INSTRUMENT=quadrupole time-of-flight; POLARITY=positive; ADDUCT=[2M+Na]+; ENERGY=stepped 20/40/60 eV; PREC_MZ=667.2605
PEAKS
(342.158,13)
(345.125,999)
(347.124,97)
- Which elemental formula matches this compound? C16H22N2O3S
- Composition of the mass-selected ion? C32H44N4NaO6S2+
- Write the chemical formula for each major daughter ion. 345.125 C16H22N2NaO3S+
